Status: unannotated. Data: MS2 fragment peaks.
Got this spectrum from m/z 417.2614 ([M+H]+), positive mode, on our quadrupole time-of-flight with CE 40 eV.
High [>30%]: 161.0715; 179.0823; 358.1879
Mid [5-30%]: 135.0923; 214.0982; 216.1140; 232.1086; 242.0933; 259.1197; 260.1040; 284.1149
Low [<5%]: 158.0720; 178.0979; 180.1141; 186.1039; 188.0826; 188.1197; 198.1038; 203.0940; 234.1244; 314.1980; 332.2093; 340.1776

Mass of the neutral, [M+H]+ basis: 417.2614 - 1.0073 = 416.2541 Da
The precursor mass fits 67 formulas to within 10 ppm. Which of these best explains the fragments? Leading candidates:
C21H32N6O3 +1.3 ppm, 97%
C18H33FN6O4 -1.5 ppm, 82%
C19H37N4O4P -2.7 ppm, 76%
Best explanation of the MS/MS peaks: C21H32N6O3 (+1.3 ppm, RDBE 9).
Annotated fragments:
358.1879 C18H24N5O3+, loss of C3H9N
242.0933 C13H12N3O2+, loss of C8H21N3O
216.1140 C12H14N3O+, loss of C9H19N3O2
179.0823 C9H11N2O2+, loss of C12H22N4O
161.0715 C9H9N2O+, loss of C12H24N4O2
Substructures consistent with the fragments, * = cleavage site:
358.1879 *C(=O)c1cnn2c1CC(CNC(=O)CCc1nc(C(C)(C)C)no1)CC2
179.0823 *C(=O)CCc1nc(C(C)(C)C)no1
161.0715 *CC1CCn2ncc(C(*)=O)c2C1
These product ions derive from CC(C)NC(=O)c1cnn2c1CC(CNC(=O)CCc1nc(C(C)(C)C)no1)CC2, molecular formula C21H32N6O3.
